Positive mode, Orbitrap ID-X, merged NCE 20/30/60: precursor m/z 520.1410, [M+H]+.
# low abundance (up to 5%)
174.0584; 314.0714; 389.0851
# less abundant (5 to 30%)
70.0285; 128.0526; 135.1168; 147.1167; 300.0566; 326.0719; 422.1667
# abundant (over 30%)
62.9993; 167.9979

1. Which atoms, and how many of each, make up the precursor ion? C23H33Cl2NO6P+
2. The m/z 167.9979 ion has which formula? C5H8Cl2NO+
3. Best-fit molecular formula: C23H32Cl2NO6P
4. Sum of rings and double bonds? 8
5. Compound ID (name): Estramustine phosphate
6. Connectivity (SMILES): CC12CCC3c4ccc(OC(=O)N(CCCl)CCCl)cc4CCC3C1CCC2OP(=O)(O)O
